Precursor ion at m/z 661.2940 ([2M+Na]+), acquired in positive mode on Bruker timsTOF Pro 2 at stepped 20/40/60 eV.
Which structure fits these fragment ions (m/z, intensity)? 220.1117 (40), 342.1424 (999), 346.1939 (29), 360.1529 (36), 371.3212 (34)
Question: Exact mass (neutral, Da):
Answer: 319.1532
Question: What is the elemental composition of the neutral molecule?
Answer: C16H21N3O4
Question: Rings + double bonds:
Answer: 8
Question: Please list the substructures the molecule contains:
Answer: amide, methoxy, pyrimidine
Question: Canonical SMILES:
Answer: O=c1[nH]c(C(=O)NC2C3CC4CC(C3)CC2C4)c(OC)c(=O)[nH]1
